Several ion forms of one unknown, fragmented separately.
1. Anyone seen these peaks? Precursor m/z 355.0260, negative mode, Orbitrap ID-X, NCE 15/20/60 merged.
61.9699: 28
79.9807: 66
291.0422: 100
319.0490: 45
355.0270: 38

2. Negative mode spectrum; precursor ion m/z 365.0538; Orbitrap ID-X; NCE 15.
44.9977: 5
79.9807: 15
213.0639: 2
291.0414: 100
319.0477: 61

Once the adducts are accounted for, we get 320.0566 from 355.0260 as [M+Cl]-, 320.0556 from 365.0538 as [M+HCOO]-.
{"formula": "C11H11F3N4O2S", "fragments": "from the [M+HCOO]- precursor, 319.0477 C11H10F3N4O2S-; 79.9807 H2NO2S-", "smiles": "NS(=O)(=O)CCc1cn(-c2ccccc2C(F)(F)F)nn1"}
